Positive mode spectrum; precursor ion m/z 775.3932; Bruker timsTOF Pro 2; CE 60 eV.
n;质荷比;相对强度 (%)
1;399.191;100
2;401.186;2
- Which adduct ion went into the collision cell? [2M+Na]+
- Monoisotopic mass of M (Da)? 376.2012
- Based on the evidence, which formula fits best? C21H24N6O
